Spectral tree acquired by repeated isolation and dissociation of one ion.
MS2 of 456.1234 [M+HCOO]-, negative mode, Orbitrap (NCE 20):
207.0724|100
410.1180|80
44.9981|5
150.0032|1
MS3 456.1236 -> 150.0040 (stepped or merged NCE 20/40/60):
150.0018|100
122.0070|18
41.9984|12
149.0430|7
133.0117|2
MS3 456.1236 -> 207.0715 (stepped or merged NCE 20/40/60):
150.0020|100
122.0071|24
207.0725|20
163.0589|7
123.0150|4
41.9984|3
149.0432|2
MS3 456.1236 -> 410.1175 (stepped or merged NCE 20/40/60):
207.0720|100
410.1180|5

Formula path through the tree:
C22H22N3O6S- -(C11H9N2O5)-> C11H13NOS-
C22H22N3O6S- -(CH2O2)-> C21H20N3O4S-
Q: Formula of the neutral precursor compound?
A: C21H21N3O4S
Q: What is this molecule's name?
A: N-[4-({[5-(2H-1,3-BENZODIOXOL-5-YL)-1,3,4-OXADIAZOL-2-YL]METHYL}SULFANYL)PHENYL]PENTANAMIDE
Q: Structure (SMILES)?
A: CCCCC(=O)Nc1ccc(SCc2nnc(-c3ccc4c(c3)OCO4)o2)cc1
